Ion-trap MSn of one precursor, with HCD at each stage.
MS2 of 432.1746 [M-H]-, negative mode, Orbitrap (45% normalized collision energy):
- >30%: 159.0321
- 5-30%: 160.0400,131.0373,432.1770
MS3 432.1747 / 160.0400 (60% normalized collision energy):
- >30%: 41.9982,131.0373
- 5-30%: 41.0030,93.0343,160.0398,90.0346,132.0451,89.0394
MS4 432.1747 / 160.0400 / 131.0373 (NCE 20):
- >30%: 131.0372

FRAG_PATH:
C25H26N3O2S-, minus C16H20N2S gives C9H6NO2-, minus CHO gives C8H5NO-
Formula: C25H27N3O2S
Smiles: O=c1ccc2ccc(OCCCCN3CCN(c4cccc5sccc45)CC3)cc2[nH]1
Name: Brexpiprazole
